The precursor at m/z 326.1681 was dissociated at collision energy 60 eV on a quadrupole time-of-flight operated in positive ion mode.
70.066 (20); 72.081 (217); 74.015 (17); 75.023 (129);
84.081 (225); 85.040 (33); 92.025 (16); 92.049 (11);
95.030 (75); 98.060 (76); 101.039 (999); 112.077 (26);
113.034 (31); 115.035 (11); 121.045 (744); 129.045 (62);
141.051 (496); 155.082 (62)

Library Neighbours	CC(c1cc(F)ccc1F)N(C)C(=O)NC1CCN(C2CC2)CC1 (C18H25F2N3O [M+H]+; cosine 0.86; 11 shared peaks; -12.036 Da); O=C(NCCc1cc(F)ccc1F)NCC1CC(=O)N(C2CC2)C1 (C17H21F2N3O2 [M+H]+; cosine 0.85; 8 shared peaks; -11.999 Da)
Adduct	[M+H]+
Neutral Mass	325.1602
Candidate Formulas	C11H27N5O2S2 (+0.6 ppm), C16H21F2N3O2 (+2.0 ppm), C11H24FN5O3S (+7.5 ppm), C22H19N3 (+9.0 ppm), C14H29FNO2PS (-10.0 ppm); 29 CHNOPSFCl formulas within 10 ppm
Formula	C16H21F2N3O2
Smiles	CC(c1cc(F)ccc1F)N(C)C(=O)NCC(=O)N1CCCC1
